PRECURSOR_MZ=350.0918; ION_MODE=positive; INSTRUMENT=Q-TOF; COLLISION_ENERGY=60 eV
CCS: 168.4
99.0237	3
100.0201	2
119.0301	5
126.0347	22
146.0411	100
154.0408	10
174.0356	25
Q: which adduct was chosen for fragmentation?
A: [M+H]+
Q: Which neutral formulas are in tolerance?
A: C17H11F4N3O (+2.0 ppm), C9H18F3N5O2S2 (-2.5 ppm), C11H19N5O4S2 (-9.5 ppm), C11H25ClNO5PS (-9.8 ppm); 97 CHNOPSFCl formulas within 10 ppm
Q: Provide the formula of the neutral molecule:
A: C17H11F4N3O
Q: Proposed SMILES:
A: O=C(c1cc(F)cc2cccnc12)N(CC(F)(F)F)c1ccccn1
